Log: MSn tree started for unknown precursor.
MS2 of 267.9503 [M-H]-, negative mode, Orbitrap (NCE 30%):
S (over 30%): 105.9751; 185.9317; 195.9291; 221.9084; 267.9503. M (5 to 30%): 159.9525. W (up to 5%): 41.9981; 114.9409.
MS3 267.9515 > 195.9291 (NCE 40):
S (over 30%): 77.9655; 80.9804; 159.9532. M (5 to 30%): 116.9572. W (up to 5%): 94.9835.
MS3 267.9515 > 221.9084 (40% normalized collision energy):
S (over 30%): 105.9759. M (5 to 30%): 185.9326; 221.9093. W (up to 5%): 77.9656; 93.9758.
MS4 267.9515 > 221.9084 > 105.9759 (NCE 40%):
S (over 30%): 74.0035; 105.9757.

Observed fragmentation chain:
C7H7ClNO4S2- -(C3H4O2)-> C4H3ClNO2S2-
C7H7ClNO4S2- -(C2H6O)-> C5HClNO3S2-
Question: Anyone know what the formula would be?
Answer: C7H8ClNO4S2
Question: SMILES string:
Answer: CCOC(=O)NS(=O)(=O)c1ccc(Cl)s1
